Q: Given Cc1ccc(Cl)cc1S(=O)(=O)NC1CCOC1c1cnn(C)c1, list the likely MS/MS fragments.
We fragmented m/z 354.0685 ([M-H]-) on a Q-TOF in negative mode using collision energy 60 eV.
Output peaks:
**Less abundant** 63.962; 93.045; 104.051; 111.057; 128.072; 140.028; 141.009; 141.013; 164.082; 170.968
**Abundant** 77.965; 81.046; 125.017; 142.974; 188.976; 203.989
